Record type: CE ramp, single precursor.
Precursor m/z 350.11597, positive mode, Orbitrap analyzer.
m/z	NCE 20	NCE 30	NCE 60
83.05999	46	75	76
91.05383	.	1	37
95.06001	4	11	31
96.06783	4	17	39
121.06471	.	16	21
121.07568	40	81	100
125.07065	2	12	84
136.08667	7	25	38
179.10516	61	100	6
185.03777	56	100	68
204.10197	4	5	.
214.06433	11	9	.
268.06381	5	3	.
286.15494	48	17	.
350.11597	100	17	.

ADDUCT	[M+H]+
FORMULA	C16H19N3O4S
SMILES	Cc1ccccc1OCC(=O)N1CC(S(=O)(=O)c2nccn2C)C1
